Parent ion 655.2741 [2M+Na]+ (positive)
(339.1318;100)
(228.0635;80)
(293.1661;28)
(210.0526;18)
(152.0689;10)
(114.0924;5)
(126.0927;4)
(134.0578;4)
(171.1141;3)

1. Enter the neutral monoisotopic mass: 316.1423
2. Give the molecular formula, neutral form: C17H20N2O4
3. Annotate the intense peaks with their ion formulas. 339.1318 C17H20N2NaO4+; 228.0635 C11H11NNaO3+; 210.0526 C11H9NNaO2+; 152.0689 C6H11NNaO2+; 114.0924 C6H12NO+
4. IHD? 9
5. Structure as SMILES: O=C(O)CC1CCCN1C(=O)CN1C(=O)CCc2ccccc21
6. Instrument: Bruker timsTOF Pro 2
7. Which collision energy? 60 eV
8. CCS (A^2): 243.4
